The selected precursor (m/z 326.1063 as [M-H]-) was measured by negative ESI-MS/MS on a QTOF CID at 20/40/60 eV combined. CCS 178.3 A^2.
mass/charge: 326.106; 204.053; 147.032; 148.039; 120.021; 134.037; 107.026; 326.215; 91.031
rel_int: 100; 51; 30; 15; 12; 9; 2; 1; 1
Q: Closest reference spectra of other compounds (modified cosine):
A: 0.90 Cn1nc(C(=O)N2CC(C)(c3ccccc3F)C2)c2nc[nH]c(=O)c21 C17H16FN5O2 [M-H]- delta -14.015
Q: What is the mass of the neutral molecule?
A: 327.1132
Q: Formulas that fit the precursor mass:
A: C16H14FN5O2 (+1.3 ppm), C14H19FN3O3P (-3.8 ppm), C8H19ClFN9S (-6.4 ppm); 49 CHNOPSFCl formulas within 10 ppm
Q: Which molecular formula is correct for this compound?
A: C16H14FN5O2
Q: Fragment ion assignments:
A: 204.053 C8H6N5O2-; 147.032 C6H3N4O-; 120.021 C5H2N3O-
Q: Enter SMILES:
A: Cn1nc(C(=O)N2CC(c3ccccc3F)C2)c2nc[nH]c(=O)c21
